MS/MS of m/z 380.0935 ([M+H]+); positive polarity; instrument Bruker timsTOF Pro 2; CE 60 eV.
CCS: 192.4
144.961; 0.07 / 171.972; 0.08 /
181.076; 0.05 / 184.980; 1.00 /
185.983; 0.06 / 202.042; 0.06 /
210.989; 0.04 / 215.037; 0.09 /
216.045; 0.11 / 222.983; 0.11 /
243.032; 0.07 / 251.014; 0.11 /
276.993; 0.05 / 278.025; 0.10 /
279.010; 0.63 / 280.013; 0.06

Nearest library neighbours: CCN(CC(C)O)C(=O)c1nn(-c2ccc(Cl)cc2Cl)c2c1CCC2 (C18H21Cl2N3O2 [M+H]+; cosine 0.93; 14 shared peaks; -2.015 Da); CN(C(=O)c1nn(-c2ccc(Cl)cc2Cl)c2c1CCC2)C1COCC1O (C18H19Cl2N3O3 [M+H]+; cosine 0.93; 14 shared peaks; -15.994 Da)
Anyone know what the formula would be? C18H19Cl2N3O2
Ion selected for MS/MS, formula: C18H20Cl2N3O2+
SMILES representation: O=C(NC1CCCOC1)c1nn(-c2ccc(Cl)cc2Cl)c2c1CCC2
Best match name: 1-(2,4-dichlorophenyl)-N-[(3R)-oxan-3-yl]-1H,4H,5H,6H-cyclopenta[c]pyrazole-3-carboxamide
